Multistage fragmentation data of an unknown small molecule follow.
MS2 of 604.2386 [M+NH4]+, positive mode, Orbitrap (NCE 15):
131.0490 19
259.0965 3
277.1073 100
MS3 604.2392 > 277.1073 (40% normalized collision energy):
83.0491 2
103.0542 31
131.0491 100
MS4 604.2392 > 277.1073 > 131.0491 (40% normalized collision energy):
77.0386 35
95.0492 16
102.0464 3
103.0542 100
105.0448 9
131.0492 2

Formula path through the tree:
C30H38NO12+ -(C15H21NO7)-> C15H17O5+ -(C6H10O4)-> C9H7O+
FORMULA	C30H34O12
SMILES	C1(O)C(OCC2OC(OC(=O)C=Cc3ccccc3)C(O)C(O)C2O)OC(C)C(O)C1OC(=O)C=Cc1ccccc1
